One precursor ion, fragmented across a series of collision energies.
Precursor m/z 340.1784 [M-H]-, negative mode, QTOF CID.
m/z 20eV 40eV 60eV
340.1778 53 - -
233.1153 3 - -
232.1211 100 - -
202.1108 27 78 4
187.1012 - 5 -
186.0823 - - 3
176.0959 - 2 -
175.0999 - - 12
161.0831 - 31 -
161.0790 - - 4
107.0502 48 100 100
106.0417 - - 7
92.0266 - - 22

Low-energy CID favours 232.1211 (C11H14N5O-), whereas high-energy CID favours 107.0502 (C7H7O-).
- Provide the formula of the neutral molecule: C18H23N5O2
- Which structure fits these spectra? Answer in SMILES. Cc1cccc(OCC(O)CNc2cc(C(C)C)nc3ncnn23)c1
- Compound: 1-(3-methylphenoxy)-3-{[5-(propan-2-yl)-[1,2,4]triazolo[1,5-a]pyrimidin-7-yl]amino}propan-2-ol
